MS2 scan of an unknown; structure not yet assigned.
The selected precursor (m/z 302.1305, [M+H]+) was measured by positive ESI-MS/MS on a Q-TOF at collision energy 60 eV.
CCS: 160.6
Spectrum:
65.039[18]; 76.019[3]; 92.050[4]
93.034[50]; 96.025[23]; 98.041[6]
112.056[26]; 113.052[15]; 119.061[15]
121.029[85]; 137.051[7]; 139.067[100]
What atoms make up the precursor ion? C16H17FN3O2+. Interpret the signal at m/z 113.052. C5H6FN2+. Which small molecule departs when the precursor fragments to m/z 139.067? C9H9NO2. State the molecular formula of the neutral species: C16H16FN3O2. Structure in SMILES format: O=C(c1ccccc1O)N1CCN(c2ncccc2F)CC1. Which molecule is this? 2-[4-(3-fluoropyridin-2-yl)piperazine-1-carbonyl]phenol.
